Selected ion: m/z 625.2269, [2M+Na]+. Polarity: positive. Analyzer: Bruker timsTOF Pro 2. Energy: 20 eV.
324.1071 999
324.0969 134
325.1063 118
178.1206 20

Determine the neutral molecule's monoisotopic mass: 301.1175
Provide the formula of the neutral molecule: C14H15N5O3
Fragmentation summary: 324.1071 C14H15N5NaO3+
